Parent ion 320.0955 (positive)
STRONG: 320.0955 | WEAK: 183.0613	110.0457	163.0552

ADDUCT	[M+H]+
CANDIDATE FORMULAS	C14H11F2N5O2 (+0.4 ppm), C11H20F3NO2S2 (-1.7 ppm), C14H19F2NOS2 (+1.9 ppm), C10H18N5O3PS (+4.5 ppm); 28 CHNOPSFCl formulas within 5 ppm
FORMULA	C14H11F2N5O2
GROUPS	benzene ring
SMILES	FC(F)C1Oc2ccccc2CC1c1nc(-c2ncn[nH]2)no1
INSTRUMENT	Orbitrap ID-X
COLLISION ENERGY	NCE 15
